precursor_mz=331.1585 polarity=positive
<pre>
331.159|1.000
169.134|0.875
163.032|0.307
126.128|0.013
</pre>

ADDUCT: [M+H]+
FORMULA: C17H22N4OS
FRAGMENTS: 169.134 C9H17N2O+, 163.032 C8H7N2S+
SMILES: CCN1CCC(CNC(=O)c2nc(-c3ccccc3)ns2)CC1
INSTRUMENT: Orbitrap ID-X
COLLISION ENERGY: NCE 20
